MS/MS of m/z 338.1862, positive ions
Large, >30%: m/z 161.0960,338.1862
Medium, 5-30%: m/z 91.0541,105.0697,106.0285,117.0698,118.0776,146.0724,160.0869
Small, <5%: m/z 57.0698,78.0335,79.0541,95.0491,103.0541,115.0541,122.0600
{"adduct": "[M+H]+", "formula": "C20H23N3O2", "diagnostic_ions": "57.0698 = butyl cation", "name": "1-(4-tert-butylbenzoyl)-3-methyl-5-(3-pyridinyl)-4,5-dihydro-1H-pyrazol-5-ol", "smiles": "CC1=NN(C(=O)c2ccc(C(C)(C)C)cc2)C(O)(c2cccnc2)C1", "instrument": "Orbitrap ID-X, MSn scans merged into one pseudo-MS2", "collision_energy": "NCE 20/30/40/60 merged"}
